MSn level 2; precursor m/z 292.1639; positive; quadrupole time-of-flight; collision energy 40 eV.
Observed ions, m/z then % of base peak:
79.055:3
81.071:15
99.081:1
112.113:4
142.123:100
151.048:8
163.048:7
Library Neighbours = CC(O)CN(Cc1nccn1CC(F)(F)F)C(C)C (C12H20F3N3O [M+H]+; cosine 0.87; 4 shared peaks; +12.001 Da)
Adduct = [M+H]+
Formula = C13H20F3N3O
Precursor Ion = C13H21F3N3O+
Name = 2-[methyl({[1-(2,2,2-trifluoroethyl)-1H-imidazol-2-yl]methyl})amino]cyclohexan-1-ol
Smiles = FC(F)(F)Cn1ccnc1CN(C)C1CCCCC1O
